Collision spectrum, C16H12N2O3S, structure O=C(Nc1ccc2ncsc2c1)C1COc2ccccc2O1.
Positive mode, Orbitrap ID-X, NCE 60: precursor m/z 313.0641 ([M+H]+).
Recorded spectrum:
strong (>30%): 151.0324 [C7H7N2S+] 152.0164 205.0432 [C10H9N2OS+]
medium (5-30%): 55.0179 [C3H3O+]
weak (<5%): 150.0246 [C7H6N2S+] 163.0326 [C8H7N2S+] 175.0327 [C9H7N2S+] 177.0119 [C8H5N2OS+] 177.0481 [C9H9N2S+]
